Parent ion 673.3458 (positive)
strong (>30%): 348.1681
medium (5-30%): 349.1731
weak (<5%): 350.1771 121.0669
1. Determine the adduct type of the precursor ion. [2M+Na]+
2. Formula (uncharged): C19H23N3O2
3. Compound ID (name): N-{1-[(4-methoxyphenyl)methyl]-1H-pyrazol-5-yl}bicyclo[2.2.1]heptane-2-carboxamide
4. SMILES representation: COc1ccc(Cn2nccc2NC(=O)C2CC3CCC2C3)cc1
5. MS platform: Bruker timsTOF Pro 2
6. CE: 60 eV
7. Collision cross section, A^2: 249.2
